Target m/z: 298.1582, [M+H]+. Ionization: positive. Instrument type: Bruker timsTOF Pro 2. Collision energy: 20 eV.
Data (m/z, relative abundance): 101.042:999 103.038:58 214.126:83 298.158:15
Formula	C14H23N3O2S
Smiles	Cc1noc(C(NC2CCCSC2)C2CCOCC2)n1
Name	N-[(3-methyl-1,2,4-oxadiazol-5-yl)(oxan-4-yl)methyl]thian-3-amine
